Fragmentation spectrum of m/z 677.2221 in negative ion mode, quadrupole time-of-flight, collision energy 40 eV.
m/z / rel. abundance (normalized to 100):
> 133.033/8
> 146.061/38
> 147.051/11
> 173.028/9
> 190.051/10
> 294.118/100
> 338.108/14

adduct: [2M-H]-
formula: C16H21NO5S
fragments: 338.108 C16H20NO5S-; 294.118 C15H20NO3S-; 146.061 C9H8NO-
name: 2-{3-[2-(cyclopentanesulfonyl)acetamido]phenyl}propanoic acid
smiles: CC(C(=O)O)c1cccc(NC(=O)CS(=O)(=O)C2CCCC2)c1
